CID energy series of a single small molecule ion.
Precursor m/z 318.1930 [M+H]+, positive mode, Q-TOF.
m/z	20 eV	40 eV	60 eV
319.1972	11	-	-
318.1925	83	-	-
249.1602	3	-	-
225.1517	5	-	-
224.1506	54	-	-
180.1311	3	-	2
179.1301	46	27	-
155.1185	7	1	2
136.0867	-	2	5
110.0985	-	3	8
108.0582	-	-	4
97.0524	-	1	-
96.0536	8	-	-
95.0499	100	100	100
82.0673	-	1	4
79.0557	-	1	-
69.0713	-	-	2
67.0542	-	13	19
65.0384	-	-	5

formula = C16H23N5O2
name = N-[1-(furan-2-yl)ethyl]-2-{3-[(1H-1,2,4-triazol-1-yl)methyl]piperidin-1-yl}acetamide
smiles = o1cccc1C(C)NC(=O)CN1CCCC(Cn2cncn2)C1
